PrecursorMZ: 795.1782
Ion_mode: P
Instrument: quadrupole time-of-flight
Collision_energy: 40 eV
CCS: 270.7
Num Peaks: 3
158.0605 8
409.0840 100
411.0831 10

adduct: [2M+Na]+
formula: C19H18N2O5S
fragments: 158.0605 C10H8NO+
rdbe: 12
smiles: CN(C)S(=O)(=O)c1ccc(C(=O)OCc2ncc(-c3ccccc3)o2)cc1
